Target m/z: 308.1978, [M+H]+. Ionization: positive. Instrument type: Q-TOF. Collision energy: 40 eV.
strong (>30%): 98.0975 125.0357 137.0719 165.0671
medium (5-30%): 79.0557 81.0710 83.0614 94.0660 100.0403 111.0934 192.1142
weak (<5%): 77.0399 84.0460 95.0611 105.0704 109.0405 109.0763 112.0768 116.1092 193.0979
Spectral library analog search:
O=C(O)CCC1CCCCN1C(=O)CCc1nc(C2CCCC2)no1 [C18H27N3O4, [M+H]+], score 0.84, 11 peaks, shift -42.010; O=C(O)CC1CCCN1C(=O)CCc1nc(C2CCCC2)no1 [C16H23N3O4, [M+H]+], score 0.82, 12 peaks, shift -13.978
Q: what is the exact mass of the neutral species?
307.1896
Which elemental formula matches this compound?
C16H25N3O3
Q: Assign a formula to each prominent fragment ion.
165.0671 C8H9N2O2+; 137.0719 C7H9N2O+; 125.0357 C5H5N2O2+; 111.0934 C6H11N2+; 100.0403 C4H6NO2+; 98.0975 C6H12N+; 83.0614 C4H7N2+; 81.0710 C6H9+
Proper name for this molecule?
3-(3-cyclopentyl-1,2,4-oxadiazol-5-yl)-N-[(1S,2S)-2-hydroxycyclohexyl]propanamide
Output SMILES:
O=C(CCc1nc(C2CCCC2)no1)NC1CCCCC1O
